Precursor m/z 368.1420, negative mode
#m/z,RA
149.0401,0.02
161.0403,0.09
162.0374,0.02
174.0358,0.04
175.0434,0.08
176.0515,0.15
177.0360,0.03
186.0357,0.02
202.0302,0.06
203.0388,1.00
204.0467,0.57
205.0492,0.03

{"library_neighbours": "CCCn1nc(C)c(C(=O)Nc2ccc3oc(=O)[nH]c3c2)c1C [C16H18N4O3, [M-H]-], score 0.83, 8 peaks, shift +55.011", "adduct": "[M-H]-", "candidate_formulas": "C20H20FN3O3 (+1.1 ppm), C11H23F4N3O6 (-8.2 ppm), C17H30Cl2FNS (+8.9 ppm), C12H21F2N5O6 (+8.9 ppm); 79 CHNOPSFCl formulas within 10 ppm", "formula": "C20H20FN3O3", "fragments": "204.0467 C11H7FNO2-; 203.0388 C11H6FNO2-; 177.0360 C10H6FO2-; 176.0515 C10H7FNO-; 175.0434 C10H6FNO-; 174.0358 C10H5FNO-; 161.0403 C10H6FO-", "rdbe": "12", "groups": "amide; alcohol; benzene ring; furan; imidazole; aryl fluoride", "smiles": "O=C(NC1CC(Cn2ccnc2)CC1O)c1cc(F)ccc1-c1ccoc1", "instrument": "Bruker timsTOF Pro 2", "collision_energy": "40 eV", "ccs": "188.9"}
